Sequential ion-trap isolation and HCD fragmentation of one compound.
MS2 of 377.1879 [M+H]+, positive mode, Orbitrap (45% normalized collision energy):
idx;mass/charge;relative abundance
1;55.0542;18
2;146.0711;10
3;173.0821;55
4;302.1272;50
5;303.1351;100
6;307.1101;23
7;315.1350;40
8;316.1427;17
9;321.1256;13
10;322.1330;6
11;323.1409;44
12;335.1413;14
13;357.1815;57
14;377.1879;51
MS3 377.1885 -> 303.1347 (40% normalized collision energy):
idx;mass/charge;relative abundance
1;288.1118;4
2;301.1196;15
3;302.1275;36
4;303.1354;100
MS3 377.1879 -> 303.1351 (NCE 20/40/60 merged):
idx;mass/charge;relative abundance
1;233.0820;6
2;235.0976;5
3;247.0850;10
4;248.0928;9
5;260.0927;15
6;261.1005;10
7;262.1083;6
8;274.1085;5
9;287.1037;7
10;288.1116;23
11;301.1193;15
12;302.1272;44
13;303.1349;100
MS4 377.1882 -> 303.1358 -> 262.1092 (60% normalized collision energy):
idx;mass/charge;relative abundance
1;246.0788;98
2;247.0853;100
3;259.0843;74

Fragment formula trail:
C21H22FN6+ -(C4H7F)-> C17H15N6+ -(C2H3N)-> C15H12N5+
1. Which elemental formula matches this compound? C21H21FN6
2. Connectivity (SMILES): Cc1c(F)c(Nc2ccc(-c3cn(C)cn3)cn2)cc2c1ncn2CC1CC1
